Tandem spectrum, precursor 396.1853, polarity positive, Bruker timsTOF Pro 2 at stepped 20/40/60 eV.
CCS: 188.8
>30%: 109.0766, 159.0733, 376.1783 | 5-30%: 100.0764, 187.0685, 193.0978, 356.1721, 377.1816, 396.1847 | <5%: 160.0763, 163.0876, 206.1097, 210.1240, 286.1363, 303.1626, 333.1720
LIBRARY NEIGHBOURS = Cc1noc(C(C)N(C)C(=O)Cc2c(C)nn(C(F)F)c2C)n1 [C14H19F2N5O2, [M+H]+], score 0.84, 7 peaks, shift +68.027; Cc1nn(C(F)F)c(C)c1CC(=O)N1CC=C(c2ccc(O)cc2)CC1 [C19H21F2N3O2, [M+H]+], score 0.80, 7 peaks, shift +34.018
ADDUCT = [M+H]+
NEUTRAL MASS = 395.1769
CANDIDATE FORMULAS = C15H24F3N5O4 (0.0 ppm), C18H26FN5O2S (-2.8 ppm), C18H23F2N5O3 (+2.9 ppm), C26H22FN3 (-4.4 ppm); 83 CHNOPSFCl formulas within 10 ppm
FORMULA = C18H23F2N5O3
FRAGMENTS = 376.1783 C18H23FN5O3+, 356.1721 C18H22N5O3+, 286.1363 C13H18F2N3O2+, 187.0685 C8H9F2N2O+, 159.0733 C7H9F2N2+, 109.0766 C6H9N2+, 100.0764 C5H10NO+
NEUTRAL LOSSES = FH (hydrogen fluoride) to 376.1783
RDBE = 9
SMILES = Cc1nn(C(F)F)c(C)c1CC(=O)NC1(c2nc(C3CC3)no2)CCOCC1
